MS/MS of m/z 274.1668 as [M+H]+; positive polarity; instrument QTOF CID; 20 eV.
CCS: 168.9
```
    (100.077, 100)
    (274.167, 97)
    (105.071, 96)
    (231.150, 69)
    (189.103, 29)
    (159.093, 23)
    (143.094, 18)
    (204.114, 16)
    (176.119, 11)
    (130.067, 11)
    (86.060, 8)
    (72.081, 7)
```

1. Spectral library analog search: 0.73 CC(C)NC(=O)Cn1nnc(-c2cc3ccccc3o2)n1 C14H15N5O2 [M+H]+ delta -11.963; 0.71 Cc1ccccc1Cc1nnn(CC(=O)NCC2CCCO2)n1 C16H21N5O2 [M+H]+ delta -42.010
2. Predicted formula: C14H19N5O
3. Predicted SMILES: Cc1ccc(Cc2nnn(CC(=O)NC(C)C)n2)cc1
4. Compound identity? 2-{5-[(4-methylphenyl)methyl]-2H-1,2,3,4-tetrazol-2-yl}-N-(propan-2-yl)acetamide
